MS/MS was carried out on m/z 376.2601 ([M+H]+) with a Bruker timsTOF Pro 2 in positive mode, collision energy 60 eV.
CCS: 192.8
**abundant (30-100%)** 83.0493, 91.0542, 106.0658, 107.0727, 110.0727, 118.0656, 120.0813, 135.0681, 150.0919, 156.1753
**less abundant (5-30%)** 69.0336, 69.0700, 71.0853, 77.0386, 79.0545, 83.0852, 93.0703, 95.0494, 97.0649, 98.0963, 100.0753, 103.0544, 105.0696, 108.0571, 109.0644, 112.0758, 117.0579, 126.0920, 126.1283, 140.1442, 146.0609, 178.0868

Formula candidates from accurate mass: C14H33N9OS (-0.1 ppm), C21H33N3O3 (+1.7 ppm), C20H38ClNO3 (-3.2 ppm), C21H33F4N (-5.6 ppm), C17H29N9O (+8.8 ppm); 21 CHNOPSFCl formulas within 10 ppm
What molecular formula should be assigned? C21H33N3O3
Label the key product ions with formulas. 156.1753 C10H22N+, 150.0919 C9H12NO+, 135.0681 C8H9NO+, 120.0813 C8H10N+, 118.0656 C8H8N+, 106.0658 C7H8N+, 91.0542 C7H7+, 83.0493 C5H7O+
Structure, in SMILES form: COCC(=O)Nc1cccc(CNC(=O)N2CCC(C)(C)CC(C)(C)C2)c1
